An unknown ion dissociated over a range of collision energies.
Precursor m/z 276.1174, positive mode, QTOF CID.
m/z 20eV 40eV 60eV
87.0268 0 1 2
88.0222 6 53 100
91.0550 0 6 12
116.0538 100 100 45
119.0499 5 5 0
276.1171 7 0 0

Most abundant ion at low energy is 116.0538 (C5H10NS+); at high energy it is 88.0222 (C3H6NS+).
- Precursor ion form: [M+H]+
- Assign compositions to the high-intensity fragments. 116.0538 C5H10NS+, 91.0550 C7H7+, 88.0222 C3H6NS+
- Assigned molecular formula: C14H17N3OS
- SMILES: C1CSCCN1Cc1noc(-c2cccc(C)c2)n1
